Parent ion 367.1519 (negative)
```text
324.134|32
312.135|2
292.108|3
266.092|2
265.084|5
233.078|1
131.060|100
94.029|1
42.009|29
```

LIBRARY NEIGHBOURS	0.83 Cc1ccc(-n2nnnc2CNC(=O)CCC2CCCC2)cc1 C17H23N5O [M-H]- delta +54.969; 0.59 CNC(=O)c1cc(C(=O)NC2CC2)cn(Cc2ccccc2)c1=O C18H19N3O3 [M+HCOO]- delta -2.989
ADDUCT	[M-H]-
FORMULA	C18H20N6O3
RDBE	12
SMILES	O=C(NCc1nnnn1-c1ccc(C)cc1)c1ccnc(OCCOC)c1
INSTRUMENT	Orbitrap ID-X
COLLISION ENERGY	NCE 30%
